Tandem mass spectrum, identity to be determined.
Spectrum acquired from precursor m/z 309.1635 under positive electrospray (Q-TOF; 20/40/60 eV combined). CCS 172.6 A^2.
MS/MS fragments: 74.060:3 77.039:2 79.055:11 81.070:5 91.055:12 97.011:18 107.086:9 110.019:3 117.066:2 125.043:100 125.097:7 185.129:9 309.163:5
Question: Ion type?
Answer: [M+H]+
Question: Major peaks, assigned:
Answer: 185.129 C9H17N2O2+, 125.043 C7H9S+, 97.011 C5H5S+, 91.055 C7H7+, 79.055 C6H7+
Question: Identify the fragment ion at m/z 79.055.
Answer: C6H7+
Question: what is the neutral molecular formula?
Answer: C16H24N2O2S
Question: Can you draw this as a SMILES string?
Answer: Cc1ccc(C(C)NC(=O)NC2CCOC(C3CC3)C2)s1
